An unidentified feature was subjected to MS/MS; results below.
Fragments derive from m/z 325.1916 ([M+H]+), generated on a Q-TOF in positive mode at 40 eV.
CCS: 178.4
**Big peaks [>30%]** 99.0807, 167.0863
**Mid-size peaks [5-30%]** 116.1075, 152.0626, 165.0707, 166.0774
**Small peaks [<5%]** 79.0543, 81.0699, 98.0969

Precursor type [M+H]+; M(neutral) = 325.1916 - 1.0073 = 324.1843 Da.
Formula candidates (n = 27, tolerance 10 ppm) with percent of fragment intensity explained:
C11H26FN6O2P +1.3 ppm, 89%
C20H24N2O2 +1.7 ppm, 96%
C10H22F2N8O2 +2.9 ppm, 82%
C13H21FN8O +6.4 ppm, 39%
C16H20N8 +10.0 ppm, 67%
Highest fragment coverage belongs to C20H24N2O2, which deviates by +1.7 ppm and has RDBE 10.
Formulas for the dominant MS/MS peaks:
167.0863 C13H11+, loss of C7H14N2O2
166.0774 C13H10+, loss of C7H15N2O2
165.0707 C13H9+, loss of C7H16N2O2
116.1075 C6H14NO+, loss of C14H11NO
99.0807 C6H11O+, loss of C14H14N2O
81.0699 C6H9+, loss of C14H16N2O2
Likely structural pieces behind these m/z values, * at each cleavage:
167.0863 *C(c1ccccc1)c1ccccc1
166.0774 *C(c1ccccc1)c1ccccc1
165.0707 *C(c1ccccc1)c1ccccc1
116.1075 *NC(C)C1CCCO1
Our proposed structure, c1ccccc1C(NC(=O)NC(C)C1CCCO1)c1ccccc1, matches the formula C20H24N2O2.
